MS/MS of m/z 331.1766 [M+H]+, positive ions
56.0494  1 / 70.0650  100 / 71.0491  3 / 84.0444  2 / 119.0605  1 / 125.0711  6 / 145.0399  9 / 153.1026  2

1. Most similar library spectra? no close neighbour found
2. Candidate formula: C17H22N4O3
3. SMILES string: C1CCC(c2nc(-c3ccccc3)no2)N1C(=O)NCCCOC
4. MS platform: Orbitrap ID-X
5. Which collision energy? NCE 60%
